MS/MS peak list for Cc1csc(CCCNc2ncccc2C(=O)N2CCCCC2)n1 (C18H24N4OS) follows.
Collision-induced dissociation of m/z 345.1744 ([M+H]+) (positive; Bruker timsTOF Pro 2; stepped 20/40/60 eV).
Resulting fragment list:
mz,intensity
94.0653,3
105.0574,3
112.0220,8
123.0140,11
123.0555,3
133.0764,3
135.0558,5
137.0298,3
138.0377,100
140.0533,61
142.0500,4
161.0714,3
170.0717,3
242.0749,28
260.0857,13
345.1745,91
